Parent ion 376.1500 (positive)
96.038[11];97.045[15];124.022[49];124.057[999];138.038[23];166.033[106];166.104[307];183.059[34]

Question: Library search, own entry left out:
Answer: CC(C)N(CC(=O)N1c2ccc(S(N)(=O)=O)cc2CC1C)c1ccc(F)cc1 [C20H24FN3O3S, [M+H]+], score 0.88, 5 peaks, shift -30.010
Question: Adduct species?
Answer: [M+H]+
Question: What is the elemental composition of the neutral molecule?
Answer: C19H22FN3O2S
Question: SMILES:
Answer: C(Sc1ccccc1NC(=O)CN(c1ccc(F)cc1)C(C)C)C(N)=O
Question: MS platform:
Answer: Bruker timsTOF Pro 2
Question: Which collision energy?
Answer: 40 eV
Question: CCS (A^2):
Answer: 190.0
